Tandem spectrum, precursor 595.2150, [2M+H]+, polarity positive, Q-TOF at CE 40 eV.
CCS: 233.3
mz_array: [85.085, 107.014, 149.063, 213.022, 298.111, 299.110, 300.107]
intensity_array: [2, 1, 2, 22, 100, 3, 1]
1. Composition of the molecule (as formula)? C14H19NO4S
2. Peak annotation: 298.111 C14H20NO4S+, 213.022 C9H9O4S+
3. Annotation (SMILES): O=S(=O)(c1ccc2c(c1)OCCCO2)N1CCCCC1
